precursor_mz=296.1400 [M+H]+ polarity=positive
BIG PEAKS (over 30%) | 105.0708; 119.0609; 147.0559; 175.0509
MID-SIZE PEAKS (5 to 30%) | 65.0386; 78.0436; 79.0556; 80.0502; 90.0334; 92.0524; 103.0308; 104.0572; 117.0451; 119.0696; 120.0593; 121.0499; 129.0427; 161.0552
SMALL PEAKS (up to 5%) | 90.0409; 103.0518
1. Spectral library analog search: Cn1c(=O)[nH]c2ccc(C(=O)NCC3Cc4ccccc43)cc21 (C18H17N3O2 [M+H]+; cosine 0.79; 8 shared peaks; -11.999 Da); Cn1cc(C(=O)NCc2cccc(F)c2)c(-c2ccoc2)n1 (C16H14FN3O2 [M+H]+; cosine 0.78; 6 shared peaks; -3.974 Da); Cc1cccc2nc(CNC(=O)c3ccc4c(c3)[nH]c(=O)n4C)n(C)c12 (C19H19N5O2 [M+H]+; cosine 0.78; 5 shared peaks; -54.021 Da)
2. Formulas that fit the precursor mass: C14H18FN3O3 (-1.7 ppm), C17H17N3O2 (+2.2 ppm), C15H22NO3P (-3.4 ppm), C10H14FN9O (+7.4 ppm), C14H21N3O2S (-9.2 ppm); 22 CHNOPSFCl formulas within 10 ppm
3. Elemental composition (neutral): C17H17N3O2
4. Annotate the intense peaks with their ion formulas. 175.0509 C9H7N2O2+, 147.0559 C8H7N2O+, 119.0609 C7H7N2+, 117.0451 C7H5N2+, 105.0708 C8H9+
5. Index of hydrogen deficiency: 11
6. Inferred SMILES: Cc1cccc(CNC(=O)Cn2ccc(C)c(C#N)c2=O)c1
7. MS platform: Bruker timsTOF Pro 2
8. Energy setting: stepped 20/40/60 eV
9. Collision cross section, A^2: 176.0
